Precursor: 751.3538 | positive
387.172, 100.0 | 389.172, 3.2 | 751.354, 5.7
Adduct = [2M+Na]+
Formula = C19H28N2O3S
Instrument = Bruker timsTOF Pro 2
Collision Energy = 20 eV
Ccs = 274.2
